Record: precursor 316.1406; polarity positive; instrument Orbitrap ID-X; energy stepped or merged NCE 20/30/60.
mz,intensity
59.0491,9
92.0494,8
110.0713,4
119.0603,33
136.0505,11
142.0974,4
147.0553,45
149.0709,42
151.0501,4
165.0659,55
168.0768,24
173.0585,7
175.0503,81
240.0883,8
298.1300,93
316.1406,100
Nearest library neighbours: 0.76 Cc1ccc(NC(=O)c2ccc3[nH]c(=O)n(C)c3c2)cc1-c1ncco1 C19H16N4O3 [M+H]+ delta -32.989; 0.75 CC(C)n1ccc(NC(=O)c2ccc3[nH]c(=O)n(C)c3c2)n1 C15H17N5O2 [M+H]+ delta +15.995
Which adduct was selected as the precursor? [M+H]+
What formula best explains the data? C15H17N5O3
Which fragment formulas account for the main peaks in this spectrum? 298.1300 C15H16N5O2+; 175.0503 C9H7N2O2+; 147.0553 C8H7N2O+
Structure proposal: COCCn1ccc(NC(=O)c2ccc3c(c2)[nH]c(=O)n3C)n1
